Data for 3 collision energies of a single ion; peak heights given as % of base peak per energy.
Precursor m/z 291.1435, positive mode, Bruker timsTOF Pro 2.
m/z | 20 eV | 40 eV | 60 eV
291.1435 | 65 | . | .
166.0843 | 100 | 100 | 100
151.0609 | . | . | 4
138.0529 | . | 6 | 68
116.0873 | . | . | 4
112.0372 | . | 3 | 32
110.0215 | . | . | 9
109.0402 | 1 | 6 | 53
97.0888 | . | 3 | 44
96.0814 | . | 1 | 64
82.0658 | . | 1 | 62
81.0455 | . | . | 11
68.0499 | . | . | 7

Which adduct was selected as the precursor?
[M+H]+
Formula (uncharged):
C12H17F3N4O
Tentative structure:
CN1CC(NC(=O)c2cn(C)cn2)CCC1C(F)(F)F
